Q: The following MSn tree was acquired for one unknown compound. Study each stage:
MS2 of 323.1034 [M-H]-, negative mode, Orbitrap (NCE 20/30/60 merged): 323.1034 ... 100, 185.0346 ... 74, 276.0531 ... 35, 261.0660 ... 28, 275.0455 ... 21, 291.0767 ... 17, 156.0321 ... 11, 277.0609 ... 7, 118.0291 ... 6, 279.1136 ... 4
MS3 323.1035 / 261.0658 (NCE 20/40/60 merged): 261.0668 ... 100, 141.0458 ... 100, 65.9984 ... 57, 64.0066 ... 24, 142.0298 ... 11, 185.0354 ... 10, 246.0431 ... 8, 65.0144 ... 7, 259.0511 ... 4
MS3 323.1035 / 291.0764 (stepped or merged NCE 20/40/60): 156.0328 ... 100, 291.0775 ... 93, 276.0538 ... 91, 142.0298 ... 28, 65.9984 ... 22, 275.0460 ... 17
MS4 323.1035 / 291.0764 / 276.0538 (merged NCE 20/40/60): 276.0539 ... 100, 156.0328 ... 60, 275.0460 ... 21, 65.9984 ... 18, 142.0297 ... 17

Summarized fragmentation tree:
C18H15N2O4-, minus C2H6O2 gives C16H9N2O2-
C18H15N2O4-, minus CH4O gives C17H11N2O3-, minus CH3 gives C16H8N2O3-
Formula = C18H16N2O4
Smiles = COC(=O)c1ncn(-c2ccc(OC)cc2)c1-c1ccccc1O
